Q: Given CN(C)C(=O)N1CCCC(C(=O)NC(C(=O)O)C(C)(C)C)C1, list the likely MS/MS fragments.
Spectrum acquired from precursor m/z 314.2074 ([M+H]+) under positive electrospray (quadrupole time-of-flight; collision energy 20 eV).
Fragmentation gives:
183.114; 99 (C9H15N2O2+)
197.165; 12 (C11H21N2O+)
223.145; 15 (C12H19N2O2+)
241.155; 83 (C12H21N2O3+)
269.150; 17 (C13H21N2O4+)
314.208; 100 (C15H28N3O4+)
Ion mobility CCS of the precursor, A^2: 175.9
